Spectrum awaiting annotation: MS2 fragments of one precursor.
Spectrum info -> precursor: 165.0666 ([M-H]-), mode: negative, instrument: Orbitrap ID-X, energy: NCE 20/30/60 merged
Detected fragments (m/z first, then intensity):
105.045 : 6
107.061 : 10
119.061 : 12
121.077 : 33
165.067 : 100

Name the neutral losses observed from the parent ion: CO2 (carbon dioxide) to 121.077; CH2O2 (formic acid (or H2O + CO)) to 119.061. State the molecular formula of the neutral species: C8H10N2O2. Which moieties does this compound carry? carboxylic acid; pyrazole. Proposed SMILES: O=C(O)Cn1ccc(C2CC2)n1.
